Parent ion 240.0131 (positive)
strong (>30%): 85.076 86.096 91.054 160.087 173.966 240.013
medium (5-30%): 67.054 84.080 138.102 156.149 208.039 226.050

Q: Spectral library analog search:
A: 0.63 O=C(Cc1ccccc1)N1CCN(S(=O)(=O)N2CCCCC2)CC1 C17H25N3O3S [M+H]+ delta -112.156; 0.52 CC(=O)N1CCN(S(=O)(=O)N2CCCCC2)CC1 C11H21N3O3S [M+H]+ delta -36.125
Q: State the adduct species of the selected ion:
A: [M+H-H2O]+
Q: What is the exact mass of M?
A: 257.0164
Q: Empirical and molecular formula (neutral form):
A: C9H12BrN3O
Q: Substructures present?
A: alcohol, pyrimidine, aryl bromide
Q: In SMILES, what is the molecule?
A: OC1(CNc2ncncc2Br)CCC1
Q: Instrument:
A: Orbitrap ID-X
Q: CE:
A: NCE 30%
